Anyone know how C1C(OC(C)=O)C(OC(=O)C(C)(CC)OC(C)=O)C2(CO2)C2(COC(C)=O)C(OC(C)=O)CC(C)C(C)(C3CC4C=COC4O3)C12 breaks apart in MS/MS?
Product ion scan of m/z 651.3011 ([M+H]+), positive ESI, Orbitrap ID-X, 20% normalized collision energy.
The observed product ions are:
73.0645 100 C4H9O+
143.0702 31 C7H11O3+
171.1168 11 C13H15+
173.1327 18 C13H17+
201.1274 60 C14H17O+
265.1585 10
293.1537 19
311.1647 50 C20H23O3+
329.1757 11 C20H25O4+
371.1848 13 C22H27O5+
